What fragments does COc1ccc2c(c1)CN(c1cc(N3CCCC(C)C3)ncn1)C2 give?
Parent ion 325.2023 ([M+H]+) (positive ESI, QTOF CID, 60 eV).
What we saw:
over 30% at m/z 121.0648,133.0628,239.0926,267.1612,281.1761,309.1710.
5 to 30% at m/z 91.0544,134.0686,149.1065,227.0940,240.1018.
CCS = 184.6
